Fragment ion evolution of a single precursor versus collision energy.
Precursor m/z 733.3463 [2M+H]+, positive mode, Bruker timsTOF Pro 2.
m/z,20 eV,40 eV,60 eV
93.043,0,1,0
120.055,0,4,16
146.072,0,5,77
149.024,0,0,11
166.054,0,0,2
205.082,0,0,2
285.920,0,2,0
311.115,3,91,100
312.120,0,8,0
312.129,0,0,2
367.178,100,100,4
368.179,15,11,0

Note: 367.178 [C20H23N4O3+] is the top peak at low CE, replaced by 311.115 [C16H15N4O3+] once the energy is high.
Give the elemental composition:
C20H22N4O3
Name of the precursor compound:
tert-butyl 3-[(1-{[1,2,4]triazolo[4,3-a]pyridin-3-yl}ethyl)carbamoyl]benzoate
Deduced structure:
CC(NC(=O)c1cccc(C(=O)OC(C)(C)C)c1)c1nnc2ccccn12
